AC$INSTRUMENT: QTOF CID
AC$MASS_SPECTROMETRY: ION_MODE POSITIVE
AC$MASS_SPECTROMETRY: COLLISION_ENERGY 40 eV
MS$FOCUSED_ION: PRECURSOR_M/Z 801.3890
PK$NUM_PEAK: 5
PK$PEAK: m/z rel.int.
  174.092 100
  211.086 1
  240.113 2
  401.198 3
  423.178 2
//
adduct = [2M+H]+
formula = C24H24N4O2
fragments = 401.198 C24H25N4O2+; 174.092 C11H12NO+
smiles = O=C(NCc1ccc(N2CCCC2=O)cc1)c1cc(C2CC2)nn1-c1ccccc1
